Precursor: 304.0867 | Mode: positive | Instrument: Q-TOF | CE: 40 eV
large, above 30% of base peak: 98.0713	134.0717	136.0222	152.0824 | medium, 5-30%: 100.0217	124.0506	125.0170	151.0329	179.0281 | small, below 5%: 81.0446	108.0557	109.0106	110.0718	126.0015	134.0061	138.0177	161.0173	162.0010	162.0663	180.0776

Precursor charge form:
[M+H]+
Computed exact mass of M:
303.0790
State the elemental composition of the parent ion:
C13H14N5O2S+
Major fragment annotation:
179.0281 C8H7N2OS+; 152.0824 C7H10N3O+; 151.0329 C7H7N2S+; 134.0717 C7H8N3+; 125.0170 C5H5N2S+; 124.0506 C5H6N3O+; 108.0557 C5H6N3+; 98.0713 C4H8N3+
Determine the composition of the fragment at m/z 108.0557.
C5H6N3+
Loss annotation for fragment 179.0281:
C5H7N3O
From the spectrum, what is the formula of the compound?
C13H13N5O2S
Please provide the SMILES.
Cn1ccc(NC(=O)CCc2nc(-c3ccsc3)no2)n1
Putative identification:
N-(1-methyl-1H-pyrazol-3-yl)-3-[3-(thiophen-3-yl)-1,2,4-oxadiazol-5-yl]propanamide
